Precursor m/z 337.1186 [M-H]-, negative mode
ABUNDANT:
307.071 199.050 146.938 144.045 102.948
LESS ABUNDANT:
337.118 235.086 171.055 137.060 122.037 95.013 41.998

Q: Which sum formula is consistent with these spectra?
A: C19H18N2O4
Q: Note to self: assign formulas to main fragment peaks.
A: 307.071 C17H11N2O4-, 199.050 C11H7N2O2-, 144.045 C9H6NO-
Q: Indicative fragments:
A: 41.998 = cyanate
Q: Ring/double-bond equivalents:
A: 12
Q: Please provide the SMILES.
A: COc1cc(OC)cc(C(=O)NCc2ccc(-c3ccoc3)nc2)c1
Q: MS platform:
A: Orbitrap ID-X
Q: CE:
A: NCE 45%
